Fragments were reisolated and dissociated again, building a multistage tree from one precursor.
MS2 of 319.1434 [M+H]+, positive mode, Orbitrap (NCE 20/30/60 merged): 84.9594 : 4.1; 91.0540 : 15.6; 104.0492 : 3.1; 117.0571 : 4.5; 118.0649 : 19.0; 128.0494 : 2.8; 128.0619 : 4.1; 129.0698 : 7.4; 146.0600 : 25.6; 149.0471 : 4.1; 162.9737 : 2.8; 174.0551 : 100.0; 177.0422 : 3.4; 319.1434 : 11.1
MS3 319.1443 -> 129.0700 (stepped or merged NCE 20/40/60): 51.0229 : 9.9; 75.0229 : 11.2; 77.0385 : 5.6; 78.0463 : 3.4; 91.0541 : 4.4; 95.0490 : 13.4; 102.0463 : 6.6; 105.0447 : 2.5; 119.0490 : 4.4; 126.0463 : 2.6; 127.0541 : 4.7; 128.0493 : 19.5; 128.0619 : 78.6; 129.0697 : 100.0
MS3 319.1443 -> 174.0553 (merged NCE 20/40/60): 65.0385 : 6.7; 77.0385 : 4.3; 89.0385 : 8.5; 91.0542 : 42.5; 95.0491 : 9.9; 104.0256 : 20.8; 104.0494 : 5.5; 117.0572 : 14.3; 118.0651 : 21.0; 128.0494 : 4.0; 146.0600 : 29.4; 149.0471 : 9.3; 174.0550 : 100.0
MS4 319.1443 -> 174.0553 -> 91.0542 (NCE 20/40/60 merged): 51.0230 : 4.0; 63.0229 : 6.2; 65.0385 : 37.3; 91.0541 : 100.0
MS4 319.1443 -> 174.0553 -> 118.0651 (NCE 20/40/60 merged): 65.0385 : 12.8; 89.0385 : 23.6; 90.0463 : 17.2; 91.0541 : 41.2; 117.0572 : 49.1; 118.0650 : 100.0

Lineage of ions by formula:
C20H19N2O2+ -(C10H10N2O2)-> C10H9+
C20H19N2O2+ -(C10H11N)-> C10H8NO2+ -(C2O2)-> C8H8N+
What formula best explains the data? C20H18N2O2
Please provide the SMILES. COc1c(C(=O)N2CC=C(c3ccccc3)C2)[nH]c2ccccc12
